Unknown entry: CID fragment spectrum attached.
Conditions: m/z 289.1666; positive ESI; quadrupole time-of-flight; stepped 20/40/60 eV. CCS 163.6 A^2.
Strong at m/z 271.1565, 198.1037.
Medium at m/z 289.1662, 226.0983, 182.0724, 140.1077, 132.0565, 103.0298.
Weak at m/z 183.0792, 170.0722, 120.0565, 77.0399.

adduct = [M+H]+
precursor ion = C15H21N4O2+
neutral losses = H2O (water) to 271.1565
formula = C15H20N4O2
rdbe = 8
smiles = c1cc(C#N)nc(N2CCCC(O)(CC(=O)N(C)C)C2)c1
